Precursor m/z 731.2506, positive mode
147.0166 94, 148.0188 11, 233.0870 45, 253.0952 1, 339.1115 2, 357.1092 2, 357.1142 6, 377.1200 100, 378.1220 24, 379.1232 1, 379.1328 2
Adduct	[2M+Na]+
Formula	C16H17F3N4O2
Groups	aniline nitrogen, urea, benzene ring, piperazine, trifluoromethyl
Smiles	Cc1cc(NC(=O)N2CCN(c3ccc(C(F)(F)F)cc3)CC2)no1
Instrument	Bruker timsTOF Pro 2
Collision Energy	60 eV
Ccs	281.7
